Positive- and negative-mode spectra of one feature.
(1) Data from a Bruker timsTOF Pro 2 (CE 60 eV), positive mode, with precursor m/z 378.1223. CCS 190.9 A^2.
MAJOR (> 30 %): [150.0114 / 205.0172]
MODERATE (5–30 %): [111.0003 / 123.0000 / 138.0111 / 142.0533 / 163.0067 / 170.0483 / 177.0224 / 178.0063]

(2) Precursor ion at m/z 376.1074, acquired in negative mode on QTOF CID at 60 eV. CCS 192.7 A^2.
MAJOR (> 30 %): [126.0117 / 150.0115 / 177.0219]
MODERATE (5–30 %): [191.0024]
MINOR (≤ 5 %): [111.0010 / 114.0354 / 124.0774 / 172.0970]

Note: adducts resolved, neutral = 377.1150 from 378.1223 as [M+H]+; 377.1147 from 376.1074 as [M-H]-.
- MolecularFormula: C18H20ClN3O4
- Product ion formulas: from the [M+H]+ precursor, 205.0172 C10H6ClN2O+; 177.0224 C9H6ClN2+; 142.0533 C9H6N2+; 111.0003 C6H4Cl+
- Connectivity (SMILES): O=C(O)CCN(C(=O)c1cnn(-c2ccc(Cl)cc2)c1)C1CCOCC1
